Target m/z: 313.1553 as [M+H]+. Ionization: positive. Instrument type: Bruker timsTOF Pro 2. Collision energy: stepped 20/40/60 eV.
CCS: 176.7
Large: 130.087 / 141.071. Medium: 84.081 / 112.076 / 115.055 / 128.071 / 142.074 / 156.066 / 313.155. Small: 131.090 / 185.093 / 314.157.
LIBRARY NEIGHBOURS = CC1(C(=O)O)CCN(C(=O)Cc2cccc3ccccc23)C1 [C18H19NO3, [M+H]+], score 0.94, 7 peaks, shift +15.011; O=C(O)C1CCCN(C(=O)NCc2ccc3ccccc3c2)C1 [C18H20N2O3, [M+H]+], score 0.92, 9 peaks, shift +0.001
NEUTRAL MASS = 312.1474
CANDIDATE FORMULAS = C18H20N2O3 (+2.0 ppm), C12H22F2N2O5 (-5.3 ppm), C10H25ClN6OS (-6.0 ppm); 37 CHNOPSFCl formulas within 10 ppm
FORMULA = C18H20N2O3
FRAGMENTS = 185.093 C8H13N2O3+; 156.066 C7H10NO3+; 141.071 C11H9+; 130.087 C6H12NO2+; 128.071 C6H10NO2+; 112.076 C6H10NO+; 84.081 C5H10N+
SMILES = N1(C(=O)NCc2ccc3ccccc3c2)CCC(C)(C(=O)O)C1
